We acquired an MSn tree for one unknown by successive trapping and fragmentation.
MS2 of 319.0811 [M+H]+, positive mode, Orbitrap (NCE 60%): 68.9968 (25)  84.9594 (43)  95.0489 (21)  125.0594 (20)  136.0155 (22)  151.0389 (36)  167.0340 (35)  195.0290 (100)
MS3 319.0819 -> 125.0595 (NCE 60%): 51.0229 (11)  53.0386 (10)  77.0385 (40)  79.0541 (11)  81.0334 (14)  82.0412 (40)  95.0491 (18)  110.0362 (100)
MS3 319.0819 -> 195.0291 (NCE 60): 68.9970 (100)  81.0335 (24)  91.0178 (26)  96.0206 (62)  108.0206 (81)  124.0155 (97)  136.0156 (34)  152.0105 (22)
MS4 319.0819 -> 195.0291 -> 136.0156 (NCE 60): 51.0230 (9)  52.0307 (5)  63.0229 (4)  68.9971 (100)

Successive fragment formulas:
C16H15O7+ -(C9H6O5)-> C7H9O2+
C16H15O7+ -(C7H8O2)-> C9H7O5+ -(C2H3O2)-> C7H4O3+
Formula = C16H14O7
Class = Benzophenones
Smiles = COC(=O)c1cc(O)cc(O)c1C(=O)c1c(O)cc(C)cc1O
Name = methyl 2-(2,6-dihydroxy-4-methylbenzoyl)-3,5-dihydroxybenzoate
